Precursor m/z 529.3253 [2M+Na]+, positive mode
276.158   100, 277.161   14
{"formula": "C14H23NO3", "fragments": "276.158 C14H23NNaO3+", "rdbe": "4", "instrument": "Bruker timsTOF Pro 2", "collision_energy": "40 eV", "ccs": "227.3"}
